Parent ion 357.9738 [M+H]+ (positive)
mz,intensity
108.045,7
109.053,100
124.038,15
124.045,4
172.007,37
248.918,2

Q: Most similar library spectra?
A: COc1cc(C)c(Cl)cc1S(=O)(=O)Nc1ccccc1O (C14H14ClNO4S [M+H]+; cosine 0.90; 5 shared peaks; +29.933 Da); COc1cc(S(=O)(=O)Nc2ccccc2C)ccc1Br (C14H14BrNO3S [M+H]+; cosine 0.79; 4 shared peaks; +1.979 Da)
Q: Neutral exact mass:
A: 356.9670
Q: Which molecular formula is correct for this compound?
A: C13H12BrNO4S
Q: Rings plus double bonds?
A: 8
Q: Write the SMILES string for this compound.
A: O(C)c1ccc(Br)cc1S(=O)(=O)Nc1cccc(O)c1
Q: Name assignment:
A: 5-bromo-N-(3-hydroxyphenyl)-2-methoxybenzene-1-sulfonamide
Q: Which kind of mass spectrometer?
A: Bruker timsTOF Pro 2
Q: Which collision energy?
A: 20 eV
Q: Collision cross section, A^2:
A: 168.7
